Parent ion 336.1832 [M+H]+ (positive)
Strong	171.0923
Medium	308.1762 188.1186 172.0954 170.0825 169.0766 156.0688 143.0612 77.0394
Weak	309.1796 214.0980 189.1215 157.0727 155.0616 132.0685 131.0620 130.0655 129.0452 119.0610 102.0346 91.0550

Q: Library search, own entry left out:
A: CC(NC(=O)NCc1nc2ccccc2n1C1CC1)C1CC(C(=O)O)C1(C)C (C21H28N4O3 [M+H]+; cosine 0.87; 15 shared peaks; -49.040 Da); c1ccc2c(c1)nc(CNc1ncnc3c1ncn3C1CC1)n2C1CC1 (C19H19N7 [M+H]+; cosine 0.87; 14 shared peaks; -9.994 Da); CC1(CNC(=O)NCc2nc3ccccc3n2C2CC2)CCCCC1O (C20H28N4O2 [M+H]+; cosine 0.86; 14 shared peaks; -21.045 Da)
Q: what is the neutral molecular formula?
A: C19H21N5O
Q: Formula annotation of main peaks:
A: 308.1762 C19H22N3O+; 188.1186 C11H14N3+; 171.0923 C11H11N2+; 169.0766 C11H9N2+; 156.0688 C10H8N2+; 143.0612 C9H7N2+; 102.0346 C7H4N+; 77.0394 C6H5+
Q: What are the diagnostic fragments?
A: 77.0394 = phenyl
Q: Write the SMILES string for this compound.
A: C#CCCC1(CCC(=O)NCc2nc3ccccc3n2C2CC2)N=N1
Q: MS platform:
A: Bruker timsTOF Pro 2
Q: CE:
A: 20/40/60 eV combined
